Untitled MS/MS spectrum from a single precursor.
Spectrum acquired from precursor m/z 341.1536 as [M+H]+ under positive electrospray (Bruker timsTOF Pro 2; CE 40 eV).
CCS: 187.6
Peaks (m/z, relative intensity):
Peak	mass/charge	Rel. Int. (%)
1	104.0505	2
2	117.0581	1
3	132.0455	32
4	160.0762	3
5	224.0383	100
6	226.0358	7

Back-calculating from [M+H]+, 341.1536 - 1.0073 yields a neutral mass of 340.1463 Da.
Taking C16H24N2O4S from the 59 candidates at 10 ppm (+1.9 ppm error, RDBE 6).
Fragment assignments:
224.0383 C10H10NO3S+, loss of C6H15NO
132.0455 C8H6NO+, loss of C8H19NO3S
Fragment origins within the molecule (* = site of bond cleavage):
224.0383 *C(=O)c1ccc(N2CCCS2(=O)=O)cc1
Final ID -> CC(C)CC(CO)NC(=O)c1ccc(N2CCCS2(=O)=O)cc1 | C16H24N2O4S
